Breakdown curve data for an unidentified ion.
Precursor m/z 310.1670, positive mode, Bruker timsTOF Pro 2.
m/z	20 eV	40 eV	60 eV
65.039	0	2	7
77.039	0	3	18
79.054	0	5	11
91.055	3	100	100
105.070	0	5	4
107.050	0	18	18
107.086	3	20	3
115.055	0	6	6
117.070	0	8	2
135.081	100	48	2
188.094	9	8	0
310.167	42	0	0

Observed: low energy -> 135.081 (C9H11O+) base peak; high energy -> 91.055 (C7H7+) base peak.
ADDUCT	[M+H]+
FRAGMENTS	135.081 C9H11O+, 107.086 C8H11+, 107.050 C7H7O+, 91.055 C7H7+, 79.054 C6H7+, 77.039 C6H5+
FORMULA	C17H19N5O
SMILES	CCOc1ccccc1CNc1ncnc2c1ncn2C1CC1
